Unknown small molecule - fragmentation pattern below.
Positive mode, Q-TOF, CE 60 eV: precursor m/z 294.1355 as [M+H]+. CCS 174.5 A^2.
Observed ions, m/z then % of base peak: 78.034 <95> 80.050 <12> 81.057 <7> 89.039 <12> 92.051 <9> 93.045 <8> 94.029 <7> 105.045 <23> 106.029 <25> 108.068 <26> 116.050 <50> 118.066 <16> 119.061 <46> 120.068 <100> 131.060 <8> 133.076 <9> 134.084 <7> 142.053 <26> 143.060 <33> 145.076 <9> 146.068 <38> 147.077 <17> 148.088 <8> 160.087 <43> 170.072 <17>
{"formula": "C16H15N5O", "smiles": "Cc1cc(C)n(-c2ccc(NC(=O)c3cccnc3)cn2)n1"}
